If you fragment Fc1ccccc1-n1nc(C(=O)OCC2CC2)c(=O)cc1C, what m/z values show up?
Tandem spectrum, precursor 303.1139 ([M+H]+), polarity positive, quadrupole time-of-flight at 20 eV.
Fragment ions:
Peak m/z|norm. int.
203.0624|15
205.0786|8
231.0574|52
249.0681|100
303.1155|20
CCS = 166.9
